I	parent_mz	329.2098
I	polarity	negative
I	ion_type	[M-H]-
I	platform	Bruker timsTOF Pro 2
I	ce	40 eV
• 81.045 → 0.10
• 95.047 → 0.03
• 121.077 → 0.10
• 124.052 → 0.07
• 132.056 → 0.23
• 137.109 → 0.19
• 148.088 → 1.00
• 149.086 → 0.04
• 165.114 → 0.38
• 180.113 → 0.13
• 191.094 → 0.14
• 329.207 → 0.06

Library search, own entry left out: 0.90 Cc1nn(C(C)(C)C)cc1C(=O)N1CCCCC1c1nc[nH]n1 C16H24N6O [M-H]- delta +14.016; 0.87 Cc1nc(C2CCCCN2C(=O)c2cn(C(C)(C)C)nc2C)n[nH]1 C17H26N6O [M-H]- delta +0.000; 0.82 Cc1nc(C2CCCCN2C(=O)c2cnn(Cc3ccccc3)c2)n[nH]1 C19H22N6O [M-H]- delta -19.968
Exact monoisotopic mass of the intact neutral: 330.2168
Formula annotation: C17H26N6O
Fragmentation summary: 191.094 C9H11N4O-; 165.114 C8H13N4-; 148.088 C8H10N3-; 137.109 C8H13N2-; 132.056 C7H6N3-
What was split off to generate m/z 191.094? C8H14N2
Suggested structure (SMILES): Cc1nc(C2CCCCN2C(=O)c2cnn(C(C)(C)C)c2C)n[nH]1
